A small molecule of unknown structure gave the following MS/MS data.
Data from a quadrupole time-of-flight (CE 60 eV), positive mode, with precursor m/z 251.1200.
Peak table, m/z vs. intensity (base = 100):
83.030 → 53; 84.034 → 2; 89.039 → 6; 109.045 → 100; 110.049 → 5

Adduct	[M+H]+
Neutral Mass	250.1118
Precursor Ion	C13H16FN2O2+
Fragments	109.045 C7H6F+
Diagnostic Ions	109.045 = fluorobenzyl
Formula	C13H15FN2O2
Rdbe	7
Groups	imide, urea, benzene ring, aryl fluoride
Smiles	CC1NC(=O)N(Cc2ccccc2F)C(=O)C1C
Name	3-[(2-fluorophenyl)methyl]-5,6-dimethyl-1,3-diazinane-2,4-dione
